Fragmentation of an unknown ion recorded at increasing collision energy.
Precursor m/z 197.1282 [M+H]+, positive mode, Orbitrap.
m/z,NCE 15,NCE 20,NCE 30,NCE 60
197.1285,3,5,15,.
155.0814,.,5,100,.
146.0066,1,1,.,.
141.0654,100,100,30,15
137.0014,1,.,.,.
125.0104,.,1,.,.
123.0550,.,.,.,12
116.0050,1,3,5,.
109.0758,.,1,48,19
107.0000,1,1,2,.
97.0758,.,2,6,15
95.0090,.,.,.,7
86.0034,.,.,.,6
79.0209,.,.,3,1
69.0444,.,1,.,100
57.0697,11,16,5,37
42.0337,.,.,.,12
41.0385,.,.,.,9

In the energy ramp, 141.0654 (C6H9N2O2+) starts as the base peak and 69.0444 (C3H5N2+) ends as it.
Give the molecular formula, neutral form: C10H16N2O2. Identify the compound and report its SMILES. CCc1c(C(=O)O)cnn1C(C)(C)C.
